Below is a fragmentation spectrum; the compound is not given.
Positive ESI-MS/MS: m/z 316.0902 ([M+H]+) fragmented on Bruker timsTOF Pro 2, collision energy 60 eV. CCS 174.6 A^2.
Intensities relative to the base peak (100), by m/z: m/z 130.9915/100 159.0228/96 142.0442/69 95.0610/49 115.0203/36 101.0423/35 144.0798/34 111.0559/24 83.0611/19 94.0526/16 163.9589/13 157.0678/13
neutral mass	315.0824
precursor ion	C11H18N5O2S2+
fragments	163.9589 C2H2N3O2S2+, 159.0228 C5H7N2O2S+, 142.0442 C5H8N3S+, 130.9915 C3H3N2O2S+, 95.0610 C5H7N2+, 94.0526 C5H6N2+, 83.0611 C4H7N2+
formula	C11H17N5O2S2
rdbe	6
groups	aniline nitrogen; sulfonamide; pyrazole
smiles	CCn1cc(S(=O)(=O)Nc2nnc(C(C)(C)C)s2)cn1
name	N-(5-tert-butyl-1,3,4-thiadiazol-2-yl)-1-ethyl-1H-pyrazole-4-sulfonamide
